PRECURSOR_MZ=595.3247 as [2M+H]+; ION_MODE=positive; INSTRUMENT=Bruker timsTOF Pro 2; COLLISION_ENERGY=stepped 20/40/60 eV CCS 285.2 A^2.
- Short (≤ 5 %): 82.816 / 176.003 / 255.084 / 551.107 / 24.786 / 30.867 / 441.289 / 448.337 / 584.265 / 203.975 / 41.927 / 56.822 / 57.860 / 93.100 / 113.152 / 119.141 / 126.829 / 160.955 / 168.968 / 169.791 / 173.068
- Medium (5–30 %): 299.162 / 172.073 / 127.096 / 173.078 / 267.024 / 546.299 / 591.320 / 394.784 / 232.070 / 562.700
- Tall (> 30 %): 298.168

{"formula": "C16H19N5O", "fragments": "298.168 C16H20N5O+", "smiles": "Cc1ccc2[nH]c(C(=O)NCc3nnc(C)n3C)cc2c1C"}
